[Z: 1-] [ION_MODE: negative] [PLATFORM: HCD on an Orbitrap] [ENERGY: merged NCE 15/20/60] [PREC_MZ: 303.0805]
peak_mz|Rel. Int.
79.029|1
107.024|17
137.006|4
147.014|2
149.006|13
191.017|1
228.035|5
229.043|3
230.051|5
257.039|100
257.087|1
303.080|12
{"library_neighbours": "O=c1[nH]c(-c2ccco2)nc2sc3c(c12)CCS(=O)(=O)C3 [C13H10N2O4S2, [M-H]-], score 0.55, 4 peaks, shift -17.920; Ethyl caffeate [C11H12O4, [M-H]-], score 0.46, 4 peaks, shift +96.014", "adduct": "[M-H]-", "candidate_formulas": "C15H16N2O3S (-1.3 ppm), C17H17ClO3 (+3.8 ppm), C10H19F3N2OS2 (-4.3 ppm); 31 CHNOPSFCl formulas within 5 ppm", "formula": "C15H16N2O3S", "precursor_ion": "C15H15N2O3S-", "fragments": "257.039 C13H9N2O2S-; 149.006 C8H5OS-; 107.024 C5H3N2O-", "smiles": "O=c1cc(C)[nH]c(SC(C(=O)OCC)c2ccccc2)n1", "name": "ETHYL 2-[(4-HYDROXY-6-METHYLPYRIMIDIN-2-YL)SULFANYL]-2-PHENYLACETATE"}
